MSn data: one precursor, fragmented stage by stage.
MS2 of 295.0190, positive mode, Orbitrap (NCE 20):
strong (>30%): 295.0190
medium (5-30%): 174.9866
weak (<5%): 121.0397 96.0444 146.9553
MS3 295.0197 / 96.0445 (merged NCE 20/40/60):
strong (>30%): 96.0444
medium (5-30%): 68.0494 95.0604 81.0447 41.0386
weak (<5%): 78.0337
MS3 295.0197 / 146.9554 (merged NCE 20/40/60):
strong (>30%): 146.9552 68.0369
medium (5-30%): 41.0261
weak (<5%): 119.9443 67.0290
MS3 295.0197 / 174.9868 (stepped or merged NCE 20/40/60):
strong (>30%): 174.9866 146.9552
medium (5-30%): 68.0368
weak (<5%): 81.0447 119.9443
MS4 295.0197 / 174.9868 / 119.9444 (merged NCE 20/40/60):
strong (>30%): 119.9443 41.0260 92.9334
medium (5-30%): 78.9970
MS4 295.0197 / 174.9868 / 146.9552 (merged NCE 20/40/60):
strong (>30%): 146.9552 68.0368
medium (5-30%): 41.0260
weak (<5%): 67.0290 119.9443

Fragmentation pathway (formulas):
C11H12BrN4O+, minus C8H8N2O gives C3H4BrN2+
C11H12BrN4O+, minus C6H4N2O gives C5H8BrN2+, minus C3H5N gives C2H3BrN+
C11H12BrN4O+, minus C6H4N2O gives C5H8BrN2+, minus C2H4 gives C3H4BrN2+
Precursor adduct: [M+H]+
Formula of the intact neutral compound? C11H11BrN4O
Structure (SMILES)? CCn1cc(Br)c(C(=O)Nc2cccnc2)n1
